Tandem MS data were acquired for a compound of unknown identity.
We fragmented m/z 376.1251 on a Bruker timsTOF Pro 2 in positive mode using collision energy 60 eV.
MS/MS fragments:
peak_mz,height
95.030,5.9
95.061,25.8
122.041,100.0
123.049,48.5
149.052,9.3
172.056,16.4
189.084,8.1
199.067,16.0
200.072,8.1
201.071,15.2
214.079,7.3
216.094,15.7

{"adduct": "[M+H]+", "neutral_mass": "375.1165", "fragments": "216.094 C12H11FN3+, 214.079 C12H9FN3+, 199.067 C12H8FN2+, 189.084 C11H10FN2+, 172.056 C11H7FN+, 95.030 C6H4F+", "formula": "C17H18FN5O2S", "rdbe": "11", "groups": "sulfonamide; benzene ring; pyrazole; aryl fluoride", "smiles": "CCn1cc(S(=O)(=O)Nc2c(-c3cccc(F)c3)n[nH]c2C2CC2)cn1"}
